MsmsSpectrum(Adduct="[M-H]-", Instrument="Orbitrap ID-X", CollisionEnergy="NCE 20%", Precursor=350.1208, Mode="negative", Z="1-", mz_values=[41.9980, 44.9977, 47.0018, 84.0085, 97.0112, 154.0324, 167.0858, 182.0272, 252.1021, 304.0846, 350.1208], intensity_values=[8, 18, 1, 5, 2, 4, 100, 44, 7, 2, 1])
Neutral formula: C21H21NO2S. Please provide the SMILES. c1cccc(C(C(=O)NCC(O)c2sccc2C)c2ccccc2)c1.
